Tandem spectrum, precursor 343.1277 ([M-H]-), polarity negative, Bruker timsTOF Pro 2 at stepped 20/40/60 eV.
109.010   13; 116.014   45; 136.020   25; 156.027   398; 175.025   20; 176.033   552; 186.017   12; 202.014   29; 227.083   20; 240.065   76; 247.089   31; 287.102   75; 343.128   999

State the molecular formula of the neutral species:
C16H19F3N2O3
SMILES:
CCC(=O)N1CCCC(C(=O)Nc2cc(C(F)(F)F)ccc2O)C1
